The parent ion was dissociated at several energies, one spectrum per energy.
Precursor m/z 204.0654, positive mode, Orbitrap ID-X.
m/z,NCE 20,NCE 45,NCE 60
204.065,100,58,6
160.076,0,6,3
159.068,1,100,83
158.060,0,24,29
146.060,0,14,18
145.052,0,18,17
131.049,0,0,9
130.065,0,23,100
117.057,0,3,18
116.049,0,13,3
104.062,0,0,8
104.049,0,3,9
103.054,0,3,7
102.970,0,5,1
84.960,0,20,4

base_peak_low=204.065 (C11H10NO3+); base_peak_high=130.065 (C9H8N+)
adduct: [M+H]+
formula: C11H9NO3
smiles: O=C(O)Cn1ccc(=O)c2ccccc21
